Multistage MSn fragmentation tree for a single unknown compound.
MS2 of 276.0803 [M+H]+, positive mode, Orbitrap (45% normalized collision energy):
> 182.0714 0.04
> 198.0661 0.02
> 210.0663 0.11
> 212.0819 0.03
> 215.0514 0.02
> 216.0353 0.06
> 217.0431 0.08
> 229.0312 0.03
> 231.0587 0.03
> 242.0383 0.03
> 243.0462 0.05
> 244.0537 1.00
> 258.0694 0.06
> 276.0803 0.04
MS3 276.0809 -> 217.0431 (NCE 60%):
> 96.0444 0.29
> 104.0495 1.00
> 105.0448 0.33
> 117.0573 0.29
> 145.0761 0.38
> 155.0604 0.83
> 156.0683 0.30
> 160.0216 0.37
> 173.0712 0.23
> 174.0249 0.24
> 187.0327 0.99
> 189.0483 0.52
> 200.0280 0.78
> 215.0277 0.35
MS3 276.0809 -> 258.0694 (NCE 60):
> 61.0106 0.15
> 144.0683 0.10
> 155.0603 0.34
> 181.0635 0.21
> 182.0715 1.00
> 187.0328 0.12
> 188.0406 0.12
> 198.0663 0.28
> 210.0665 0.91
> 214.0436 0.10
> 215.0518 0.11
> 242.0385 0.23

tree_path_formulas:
C13H14N3O2S+ -(C2H5NO)-> C11H9N2OS+
C13H14N3O2S+ -(H2O)-> C13H12N3OS+
{"formula": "C13H13N3O2S", "name": "Collismycin A", "smiles": "COc1cc(-c2ccccn2)nc(C=NO)c1SC", "main_family": "Streptomycetaceae"}
